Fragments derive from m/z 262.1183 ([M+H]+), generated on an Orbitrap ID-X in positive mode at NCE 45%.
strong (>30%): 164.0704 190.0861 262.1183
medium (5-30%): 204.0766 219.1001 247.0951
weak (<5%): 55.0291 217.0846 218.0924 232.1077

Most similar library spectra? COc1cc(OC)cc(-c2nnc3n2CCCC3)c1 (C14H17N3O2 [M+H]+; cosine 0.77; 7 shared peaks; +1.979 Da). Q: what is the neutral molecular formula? C13H15N3O3. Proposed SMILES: COc1cc(OC)cc(-c2nnc3n2CCOC3)c1.
